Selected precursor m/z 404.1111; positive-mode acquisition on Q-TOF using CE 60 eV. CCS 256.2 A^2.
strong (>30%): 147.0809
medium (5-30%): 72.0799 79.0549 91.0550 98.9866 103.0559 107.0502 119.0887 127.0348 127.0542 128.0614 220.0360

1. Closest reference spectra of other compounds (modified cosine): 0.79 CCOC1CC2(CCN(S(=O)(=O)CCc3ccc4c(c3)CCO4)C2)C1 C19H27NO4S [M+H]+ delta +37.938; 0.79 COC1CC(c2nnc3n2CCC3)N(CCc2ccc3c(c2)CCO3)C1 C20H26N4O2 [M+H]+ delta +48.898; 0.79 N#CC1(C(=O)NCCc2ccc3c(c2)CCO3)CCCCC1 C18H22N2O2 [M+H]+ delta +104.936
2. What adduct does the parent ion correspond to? [M+Na]+
3. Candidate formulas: C19H21F2NO3S (+2.3 ppm), C17H15N7O4 (+8.7 ppm), C15H23ClF2N3O2P (+9.0 ppm), C11H22F3N3O6S (+9.8 ppm); 118 CHNOPSFCl formulas within 10 ppm
4. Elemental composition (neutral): C19H21F2NO3S
5. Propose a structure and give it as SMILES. CCN(Cc1c(F)cccc1F)S(=O)(=O)CCc1ccc2c(c1)CCO2
6. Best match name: N-[(2,6-difluorophenyl)methyl]-2-(2,3-dihydro-1-benzofuran-5-yl)-N-ethylethane-1-sulfonamide
